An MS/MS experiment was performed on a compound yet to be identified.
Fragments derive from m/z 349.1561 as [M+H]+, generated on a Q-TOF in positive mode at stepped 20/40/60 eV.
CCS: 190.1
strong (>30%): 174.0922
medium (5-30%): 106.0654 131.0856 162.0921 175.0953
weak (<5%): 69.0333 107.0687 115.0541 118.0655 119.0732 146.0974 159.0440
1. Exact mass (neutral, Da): 348.1474
2. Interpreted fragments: 174.0922 C11H12NO+, 162.0921 C10H12NO+, 131.0856 C10H11+, 119.0732 C8H9N+, 106.0654 C7H8N+, 69.0333 C4H5O+
3. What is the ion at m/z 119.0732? C8H9N+
4. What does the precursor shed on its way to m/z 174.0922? C10H9NO2
5. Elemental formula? C21H20N2O3
6. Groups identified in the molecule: amide; lactam; benzene ring
7. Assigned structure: O=C(NCc1ccc(N2CCCC2=O)cc1)C1=Cc2ccccc2OC1
